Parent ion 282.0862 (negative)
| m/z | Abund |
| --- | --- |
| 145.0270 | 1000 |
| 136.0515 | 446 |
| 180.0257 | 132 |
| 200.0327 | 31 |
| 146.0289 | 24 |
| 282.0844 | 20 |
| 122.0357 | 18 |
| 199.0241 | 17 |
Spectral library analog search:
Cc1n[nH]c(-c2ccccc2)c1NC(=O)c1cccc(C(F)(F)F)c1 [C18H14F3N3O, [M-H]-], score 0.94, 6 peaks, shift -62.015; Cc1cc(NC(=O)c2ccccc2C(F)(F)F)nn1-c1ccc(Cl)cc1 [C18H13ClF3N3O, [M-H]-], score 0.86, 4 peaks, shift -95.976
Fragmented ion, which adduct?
[M-H]-
Formulas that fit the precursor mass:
C13H12F3N3O (+0.8 ppm), C8H10FN9O2 (-2.4 ppm), C9H19FN3O2PS (+5.3 ppm); 27 CHNOPSFCl formulas within 10 ppm
Molecular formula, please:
C13H12F3N3O
MS2 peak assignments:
145.0270 C7H4F3-, 136.0515 C6H6N3O-
Structure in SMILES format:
Cc1n[nH]c(C)c1NC(=O)c1cccc(C(F)(F)F)c1
Instrument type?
Bruker timsTOF Pro 2
Energy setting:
40 eV
CCS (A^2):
162.5
